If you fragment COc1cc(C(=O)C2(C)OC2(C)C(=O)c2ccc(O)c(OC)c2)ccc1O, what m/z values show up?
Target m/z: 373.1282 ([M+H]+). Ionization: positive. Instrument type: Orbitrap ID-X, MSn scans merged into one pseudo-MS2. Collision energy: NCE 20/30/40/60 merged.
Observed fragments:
mz,intensity,formula
52.031,15,C4H4+
55.018,6,C3H3O+
65.039,18,C5H5+
67.054,8,C5H7+
77.039,8,C6H5+
80.026,7,C5H4O+
108.021,24,C6H4O2+
151.039,100,C8H7O3+
